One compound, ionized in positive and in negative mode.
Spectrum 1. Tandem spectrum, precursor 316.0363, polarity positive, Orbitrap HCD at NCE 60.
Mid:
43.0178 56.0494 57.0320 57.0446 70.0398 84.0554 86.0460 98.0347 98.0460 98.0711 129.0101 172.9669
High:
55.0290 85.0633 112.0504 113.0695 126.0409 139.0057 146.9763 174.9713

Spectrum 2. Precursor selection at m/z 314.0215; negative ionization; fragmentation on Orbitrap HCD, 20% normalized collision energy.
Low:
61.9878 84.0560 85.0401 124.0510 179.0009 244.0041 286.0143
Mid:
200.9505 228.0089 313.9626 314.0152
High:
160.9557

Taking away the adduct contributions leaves 315.0290 from 316.0363 as [M+H]+; 315.0288 from 314.0215 as [M-H]-.
- So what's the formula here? C11H11Cl2N5O2
- Assign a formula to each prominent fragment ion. from the [M-H]- precursor, 228.0089 C10H3ClN5-
- What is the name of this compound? 2-(2,4-dichlorophenoxy)-N-(2-ethyl-2H-tetrazol-5-yl)acetamide
- Give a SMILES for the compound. CCn1nnc(NC(=O)COc2ccc(Cl)cc2Cl)n1
